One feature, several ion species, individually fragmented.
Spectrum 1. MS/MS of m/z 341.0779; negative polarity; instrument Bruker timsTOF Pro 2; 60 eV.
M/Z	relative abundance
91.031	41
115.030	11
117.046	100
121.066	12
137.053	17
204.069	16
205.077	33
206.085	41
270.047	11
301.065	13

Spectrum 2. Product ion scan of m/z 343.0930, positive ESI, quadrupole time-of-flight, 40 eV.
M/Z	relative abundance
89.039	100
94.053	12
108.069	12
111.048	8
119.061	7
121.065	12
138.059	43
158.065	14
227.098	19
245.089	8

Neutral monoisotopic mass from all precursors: 342.0852 from 341.0779 as [M-H]-; 342.0857 from 343.0930 as [M+H]+.
Neutral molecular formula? C15H16F2N2O3S. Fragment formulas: from the [M-H]- precursor, 301.065 C15H13N2O3S-, 270.047 C14H10N2O2S-, 121.066 C8H9O-, 117.046 C7H5N2-, 91.031 C5H3N2-. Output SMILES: COCc1ccc(S(=O)(=O)Nc2cccc(C(C)(F)F)n2)cc1. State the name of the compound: N-[6-(1,1-difluoroethyl)pyridin-2-yl]-4-(methoxymethyl)benzene-1-sulfonamide.
